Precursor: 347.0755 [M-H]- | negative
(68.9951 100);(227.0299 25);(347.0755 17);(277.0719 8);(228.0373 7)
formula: C16H11F3N4O2
fragments: 277.0719 C15H9N4O2-, 68.9951 CF3-
smiles: Cc1ccc(-c2noc(-c3ccccc3NC(=O)C(F)(F)F)n2)cn1
instrument: Orbitrap ID-X
collision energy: 30% (normalized)
